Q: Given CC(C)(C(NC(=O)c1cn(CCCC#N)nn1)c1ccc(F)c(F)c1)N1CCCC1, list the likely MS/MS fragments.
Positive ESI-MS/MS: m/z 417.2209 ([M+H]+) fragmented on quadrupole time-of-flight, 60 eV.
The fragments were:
large: [127.037	167.067]
medium: [72.082 [C4H10N+]	107.025 [C5H3N2O+]	112.113 [C7H14N+]	135.056	141.052	147.062	152.044	164.044	165.052	222.107]
